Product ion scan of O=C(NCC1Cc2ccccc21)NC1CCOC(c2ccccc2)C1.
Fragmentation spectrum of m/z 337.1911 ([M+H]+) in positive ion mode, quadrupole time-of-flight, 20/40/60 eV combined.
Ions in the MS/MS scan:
74.061	38 = C3H8NO+
91.055	15 = C7H7+
115.055	20 = C9H7+
117.071	100 = C9H9+
128.063	30 = C10H8+
143.086	26 = C11H11+
233.129	9 = C13H17N2O2+
337.191	13 = C21H25N2O2+
Ion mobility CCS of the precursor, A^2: 181.0
